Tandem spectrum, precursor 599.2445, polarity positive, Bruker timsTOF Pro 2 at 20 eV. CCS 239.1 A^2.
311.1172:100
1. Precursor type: [2M+Na]+
2. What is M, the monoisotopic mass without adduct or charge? 288.1274
3. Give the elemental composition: C16H17FN2O2
4. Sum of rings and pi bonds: 9
